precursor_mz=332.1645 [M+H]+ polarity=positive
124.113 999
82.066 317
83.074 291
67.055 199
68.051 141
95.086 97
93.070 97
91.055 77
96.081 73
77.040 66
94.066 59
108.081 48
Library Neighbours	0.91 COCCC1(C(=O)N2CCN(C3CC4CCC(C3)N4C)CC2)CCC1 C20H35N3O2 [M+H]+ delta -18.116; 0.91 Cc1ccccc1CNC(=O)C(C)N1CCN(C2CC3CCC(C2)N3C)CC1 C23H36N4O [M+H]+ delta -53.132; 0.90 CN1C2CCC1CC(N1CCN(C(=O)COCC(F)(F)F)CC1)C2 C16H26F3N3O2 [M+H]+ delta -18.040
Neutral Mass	331.1564
Formula	C17H22ClN5
Fragments	124.113 C8H14N+; 95.086 C7H11+; 93.070 C7H9+; 91.055 C7H7+; 83.074 C5H9N+; 82.066 C5H8N+; 68.051 C4H6N+; 67.055 C5H7+
Diagnostic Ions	77.040 = phenyl
Smiles	CN1C2CCC1CC(NCc1cnn(-c3ccc(Cl)cc3)n1)C2
Instrument	Bruker timsTOF Pro 2
Collision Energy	60 eV
Ccs	178.1
